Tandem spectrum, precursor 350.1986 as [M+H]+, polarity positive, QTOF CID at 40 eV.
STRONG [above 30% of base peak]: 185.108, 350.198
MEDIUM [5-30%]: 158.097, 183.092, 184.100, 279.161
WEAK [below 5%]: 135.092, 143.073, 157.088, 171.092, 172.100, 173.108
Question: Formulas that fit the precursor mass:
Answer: C14H28ClF4N3 (+1.5 ppm), C20H23N5O (+3.0 ppm), C11H26F3N5O4 (-6.8 ppm); 28 CHNOPSFCl formulas within 10 ppm
Question: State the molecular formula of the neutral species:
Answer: C20H23N5O
Question: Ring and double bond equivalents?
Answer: 12
Question: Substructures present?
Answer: amide, benzene ring, pyridine, pyrrolidine, pyrazole
Question: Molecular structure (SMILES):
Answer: Cc1nc2ccccc2c(N2CC(C(N)=O)C(c3cnn(C)c3)C2)c1C
